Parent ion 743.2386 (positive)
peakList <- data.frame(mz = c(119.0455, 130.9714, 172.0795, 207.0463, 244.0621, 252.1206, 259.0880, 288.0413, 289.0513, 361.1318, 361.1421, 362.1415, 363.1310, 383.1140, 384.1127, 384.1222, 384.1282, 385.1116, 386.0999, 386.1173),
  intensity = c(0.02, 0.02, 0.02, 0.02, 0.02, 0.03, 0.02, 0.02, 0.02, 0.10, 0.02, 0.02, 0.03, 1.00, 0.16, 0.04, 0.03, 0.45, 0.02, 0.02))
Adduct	[2M+Na]+
Formula	C19H21ClN2O3
Smiles	CCN(CC)C(=O)c1ccc(NC(=O)c2ccc(OC)cc2)cc1Cl
Instrument	Bruker timsTOF Pro 2
Collision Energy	60 eV
Ccs	274.0
